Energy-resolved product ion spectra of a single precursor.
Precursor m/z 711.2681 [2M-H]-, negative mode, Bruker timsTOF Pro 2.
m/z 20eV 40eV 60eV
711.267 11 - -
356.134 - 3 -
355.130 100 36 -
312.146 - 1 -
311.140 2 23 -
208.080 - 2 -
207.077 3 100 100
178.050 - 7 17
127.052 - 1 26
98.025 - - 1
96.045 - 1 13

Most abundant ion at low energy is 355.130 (C19H19N2O5-); at high energy it is 207.077 (C10H11N2O3-).
From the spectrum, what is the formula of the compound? C19H20N2O5. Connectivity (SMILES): O=C(O)c1ccc(CNC(=O)C2CC(=O)N(CCc3ccccc3)C2)o1. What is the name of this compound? 5-({[5-oxo-1-(2-phenylethyl)pyrrolidin-3-yl]formamido}methyl)furan-2-carboxylic acid.
